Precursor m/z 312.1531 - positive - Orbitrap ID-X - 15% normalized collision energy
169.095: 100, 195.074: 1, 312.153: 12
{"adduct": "[M+H]+", "candidate_formulas": "C12H20F3N3O3 (+0.5 ppm), C15H22FN3OS (-3.0 ppm), C15H19F2N3O2 (+4.1 ppm), C9H22ClN7O3 (-4.6 ppm); 12 CHNOPSFCl formulas within 5 ppm", "formula": "C12H20F3N3O3", "fragments": "169.095 C6H12F3N2+", "smiles": "O=C(NCC1COCCO1)N1CCN(CC(F)(F)F)CC1"}
